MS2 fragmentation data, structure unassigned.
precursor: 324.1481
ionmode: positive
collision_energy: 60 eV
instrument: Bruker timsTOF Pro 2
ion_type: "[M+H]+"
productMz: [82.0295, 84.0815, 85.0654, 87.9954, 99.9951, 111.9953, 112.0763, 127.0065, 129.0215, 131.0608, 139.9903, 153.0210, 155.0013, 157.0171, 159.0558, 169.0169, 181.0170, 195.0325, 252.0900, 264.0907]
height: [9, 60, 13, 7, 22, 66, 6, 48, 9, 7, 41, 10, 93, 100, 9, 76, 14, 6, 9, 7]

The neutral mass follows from [M+H]+ as 324.1481 - 1.0073 = 323.1408 Da.
35 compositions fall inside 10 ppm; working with C16H22ClN3O2 (+2.4 ppm; RDBE 7).
Assign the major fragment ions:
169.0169 C7H6ClN2O+, loss of C9H17NO
157.0171 C6H6ClN2O+, loss of C10H17NO
155.0013 C6H4ClN2O+, loss of C10H19NO
139.9903 C6H3ClNO+, loss of C10H20N2O
127.0065 C5H4ClN2+, loss of C11H19NO2
111.9953 C5H3ClN+, loss of C11H20N2O2
84.0815 C5H10N+, loss of C11H13ClN2O2; tetrahydropyridinium (piperidine type)
Fragment-to-structure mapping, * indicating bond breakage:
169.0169 *CNc1ncc(C(*)=O)cc1Cl
157.0171 *Nc1ncc(C(*)=O)cc1Cl
155.0013 *Nc1ncc(C(*)=O)cc1Cl
139.9903 *C(=O)c1cnc(*)c(Cl)c1
It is 3-chloro-N-[(oxolan-2-yl)methyl]-5-(piperidine-1-carbonyl)pyridin-2-amine, C16H22ClN3O2; SMILES string N(CC1CCCO1)c1ncc(C(=O)N2CCCCC2)cc1Cl.
Stereochemistry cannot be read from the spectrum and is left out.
